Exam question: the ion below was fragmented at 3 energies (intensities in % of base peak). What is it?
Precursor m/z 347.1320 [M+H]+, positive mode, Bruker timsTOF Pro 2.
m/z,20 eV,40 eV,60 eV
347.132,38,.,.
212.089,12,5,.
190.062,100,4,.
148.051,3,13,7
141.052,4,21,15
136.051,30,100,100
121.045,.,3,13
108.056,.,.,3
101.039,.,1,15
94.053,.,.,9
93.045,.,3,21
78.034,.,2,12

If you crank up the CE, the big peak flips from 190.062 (C9H8N3O2+) to 136.051 (C6H6N3O+).
- What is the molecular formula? C17H16F2N4O2
- Elucidated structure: O=C(CCn1nc2ccccn2c1=O)NCCc1c(F)cccc1F
- Proper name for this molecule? N-[2-(2,6-difluorophenyl)ethyl]-3-{3-oxo-2H,3H-[1,2,4]triazolo[4,3-a]pyridin-2-yl}propanamide
